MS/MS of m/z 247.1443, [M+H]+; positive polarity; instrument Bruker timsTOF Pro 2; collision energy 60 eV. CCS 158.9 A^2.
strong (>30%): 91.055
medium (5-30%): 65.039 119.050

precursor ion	C14H19N2O2+
fragments	119.050 C8H7O+, 91.055 C7H7+
formula	C14H18N2O2
rdbe	7
groups	amide; benzene ring; piperazine
smiles	C1CN(C(=O)c2ccc(C)cc2)CCN1C(C)=O
name	1-[4-(4-methylbenzoyl)piperazin-1-yl]ethan-1-one
